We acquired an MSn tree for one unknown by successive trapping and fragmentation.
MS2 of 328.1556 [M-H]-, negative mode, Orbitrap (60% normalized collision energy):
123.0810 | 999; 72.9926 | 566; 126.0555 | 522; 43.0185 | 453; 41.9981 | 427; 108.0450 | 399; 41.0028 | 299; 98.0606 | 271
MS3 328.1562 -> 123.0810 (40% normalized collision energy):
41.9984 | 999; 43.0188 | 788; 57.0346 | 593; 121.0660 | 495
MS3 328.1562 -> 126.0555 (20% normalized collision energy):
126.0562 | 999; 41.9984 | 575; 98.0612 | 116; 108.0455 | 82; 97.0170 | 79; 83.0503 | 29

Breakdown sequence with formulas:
C16H23FNO5- -(C8H12FNO4)-> C8H11O-
C16H23FNO5- -(C10H15FO3)-> C6H8NO2-
{"formula": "C16H24FNO5", "smiles": "O=C(O)C1CCC(C2CCN(C(=O)C3(F)CCOCC3)CC2)O1"}
